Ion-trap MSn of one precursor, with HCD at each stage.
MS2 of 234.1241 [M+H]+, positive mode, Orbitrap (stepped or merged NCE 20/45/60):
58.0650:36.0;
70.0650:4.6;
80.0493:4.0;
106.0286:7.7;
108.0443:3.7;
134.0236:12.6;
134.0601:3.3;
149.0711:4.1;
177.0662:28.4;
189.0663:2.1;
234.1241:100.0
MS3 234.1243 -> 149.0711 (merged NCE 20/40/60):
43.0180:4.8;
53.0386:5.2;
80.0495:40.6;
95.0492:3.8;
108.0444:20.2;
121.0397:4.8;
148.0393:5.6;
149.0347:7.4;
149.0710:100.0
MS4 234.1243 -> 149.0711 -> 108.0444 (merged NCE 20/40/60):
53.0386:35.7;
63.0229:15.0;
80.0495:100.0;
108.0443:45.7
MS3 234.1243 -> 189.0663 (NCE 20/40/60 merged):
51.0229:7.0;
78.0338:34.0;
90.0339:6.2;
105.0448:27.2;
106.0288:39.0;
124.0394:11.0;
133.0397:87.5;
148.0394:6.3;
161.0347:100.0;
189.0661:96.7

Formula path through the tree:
C12H16N3O2+ -(C4H7NO)-> C8H9N2O+ -(C2H3N)-> C6H6NO+
C12H16N3O2+ -(C2H7N)-> C10H9N2O2+
Question: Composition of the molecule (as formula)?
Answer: C12H15N3O2
Question: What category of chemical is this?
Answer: Piperazines
Question: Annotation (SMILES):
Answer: CN1CCN(c2cccc3[nH]c(=O)oc23)CC1
Question: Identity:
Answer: Pardoprunox
